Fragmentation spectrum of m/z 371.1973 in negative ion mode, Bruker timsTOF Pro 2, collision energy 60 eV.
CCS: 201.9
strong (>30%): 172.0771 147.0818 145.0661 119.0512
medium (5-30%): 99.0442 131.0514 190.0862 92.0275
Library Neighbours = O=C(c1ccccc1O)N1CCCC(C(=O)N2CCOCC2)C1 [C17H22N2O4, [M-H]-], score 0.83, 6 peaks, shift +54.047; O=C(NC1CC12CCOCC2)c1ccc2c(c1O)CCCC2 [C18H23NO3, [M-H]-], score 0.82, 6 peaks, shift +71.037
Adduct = [M-H]-
Formula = C21H28N2O4
Smiles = O=C(c1cc2c(cc1O)CCCC2)N1CCCC(C(=O)N2CCOCC2)C1
